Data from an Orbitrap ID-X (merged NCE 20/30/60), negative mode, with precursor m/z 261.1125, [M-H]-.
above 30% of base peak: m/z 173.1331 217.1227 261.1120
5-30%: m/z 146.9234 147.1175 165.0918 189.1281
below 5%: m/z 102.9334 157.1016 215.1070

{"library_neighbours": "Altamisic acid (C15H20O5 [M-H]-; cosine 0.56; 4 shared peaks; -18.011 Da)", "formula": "C15H18O4", "fragments": "217.1227 C14H17O2-; 189.1281 C13H17O-; 173.1331 C13H17-; 165.0918 C10H13O2-; 157.1016 C12H13-; 147.1175 C11H15-", "neutral_losses": "CO2 (carbon dioxide) to 217.1227", "class": "Lipids and lipid-like molecules > Prenol lipids > Terpene lactones", "groups": "carboxylic acid, lactone", "smiles": "C=C1C(=O)OCC2C(C(=O)O)=CC3CC(C)(C)CC132", "name": "pentalenolactone E"}
